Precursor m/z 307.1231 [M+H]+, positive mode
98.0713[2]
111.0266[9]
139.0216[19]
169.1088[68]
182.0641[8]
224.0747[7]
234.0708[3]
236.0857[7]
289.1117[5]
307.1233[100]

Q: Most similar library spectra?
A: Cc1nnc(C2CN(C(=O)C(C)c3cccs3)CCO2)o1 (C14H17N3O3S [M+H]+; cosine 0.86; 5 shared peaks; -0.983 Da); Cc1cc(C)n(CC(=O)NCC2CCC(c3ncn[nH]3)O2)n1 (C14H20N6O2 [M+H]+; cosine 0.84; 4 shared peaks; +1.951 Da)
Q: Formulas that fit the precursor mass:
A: C14H15F5N2 (+0.9 ppm), C9H13F3N8O (-2.0 ppm), C14H18N4O2S (+2.5 ppm); 41 CHNOPSFCl formulas within 10 ppm
Q: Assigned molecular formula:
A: C14H18N4O2S
Q: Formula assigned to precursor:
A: C14H19N4O2S+
Q: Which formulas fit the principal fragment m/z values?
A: 169.1088 C7H13N4O+; 139.0216 C7H7OS+; 111.0266 C6H7S+
Q: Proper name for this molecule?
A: 1-[2-(3-methyl-1H-1,2,4-triazol-5-yl)morpholin-4-yl]-2-(5-methylthiophen-2-yl)ethan-1-one
Q: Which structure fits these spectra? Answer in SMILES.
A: Cc1n[nH]c(C2CN(C(=O)Cc3ccc(C)s3)CCO2)n1
Q: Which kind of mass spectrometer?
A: Bruker timsTOF Pro 2
Q: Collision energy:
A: 20 eV
Q: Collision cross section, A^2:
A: 162.6
